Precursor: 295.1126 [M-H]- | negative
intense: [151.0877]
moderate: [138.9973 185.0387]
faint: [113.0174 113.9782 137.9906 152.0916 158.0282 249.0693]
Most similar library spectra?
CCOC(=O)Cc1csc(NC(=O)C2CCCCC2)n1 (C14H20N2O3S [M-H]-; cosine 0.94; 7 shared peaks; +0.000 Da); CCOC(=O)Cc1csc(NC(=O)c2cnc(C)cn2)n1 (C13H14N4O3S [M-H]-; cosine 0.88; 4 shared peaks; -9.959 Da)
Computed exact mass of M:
296.1195
Candidate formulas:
C14H20N2O3S (+1.4 ppm), C12H25O4PS (-4.2 ppm), C10H20N2O8 (-7.1 ppm); 34 CHNOPSFCl formulas within 10 ppm
Top-ranked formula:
C14H20N2O3S
What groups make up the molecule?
ester, amide, thiazole
Chemical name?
ethyl 2-[2-(2-cyclopentylacetamido)-1,3-thiazol-4-yl]acetate
What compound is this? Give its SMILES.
CCOC(=O)Cc1csc(NC(=O)CC2CCCC2)n1
Instrument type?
Bruker timsTOF Pro 2
Which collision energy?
40 eV
Collision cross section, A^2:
177.5
